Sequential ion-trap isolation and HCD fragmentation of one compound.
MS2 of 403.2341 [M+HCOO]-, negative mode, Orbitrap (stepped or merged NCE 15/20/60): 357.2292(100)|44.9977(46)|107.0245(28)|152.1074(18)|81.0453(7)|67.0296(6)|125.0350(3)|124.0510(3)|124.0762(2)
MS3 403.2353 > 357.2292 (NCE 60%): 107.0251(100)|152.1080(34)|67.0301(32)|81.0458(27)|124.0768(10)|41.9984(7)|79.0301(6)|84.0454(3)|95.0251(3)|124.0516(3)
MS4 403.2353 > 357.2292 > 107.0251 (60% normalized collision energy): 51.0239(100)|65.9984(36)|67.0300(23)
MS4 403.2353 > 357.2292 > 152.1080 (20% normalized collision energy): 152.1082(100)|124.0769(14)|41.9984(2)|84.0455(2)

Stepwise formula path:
C21H31N4O4- -(CH2O2)-> C20H29N4O2- -(C15H26N2O)-> C5H3N2O-
C21H31N4O4- -(CH2O2)-> C20H29N4O2- -(C11H15N3O)-> C9H14NO-
Which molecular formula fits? C20H30N4O2. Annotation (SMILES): CN(C(=O)C1CC2(CCC2)C1)C1CCCN(C(=O)Cc2ccn[nH]2)CC1.
